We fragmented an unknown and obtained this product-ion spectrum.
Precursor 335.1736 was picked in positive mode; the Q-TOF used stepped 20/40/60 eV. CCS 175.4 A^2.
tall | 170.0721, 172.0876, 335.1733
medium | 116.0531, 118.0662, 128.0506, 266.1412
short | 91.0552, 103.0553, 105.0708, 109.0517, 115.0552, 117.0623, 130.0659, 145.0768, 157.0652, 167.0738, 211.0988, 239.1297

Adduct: [M+H]+
Precursor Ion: C17H19N8+
Fragments: 266.1412 C15H16N5+; 172.0876 C10H10N3+; 170.0721 C10H8N3+; 118.0662 C8H8N+; 103.0553 C8H7+
Diagnostic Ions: 91.0552 = benzyl/tropylium
Formula: C17H18N8
Smiles: c1nc2nc(C)c(C)c(NCc3ccccc3Cn3cncn3)n2n1
Name: 5,6-dimethyl-N-({2-[(1H-1,2,4-triazol-1-yl)methyl]phenyl}methyl)-[1,2,4]triazolo[1,5-a]pyrimidin-7-amine
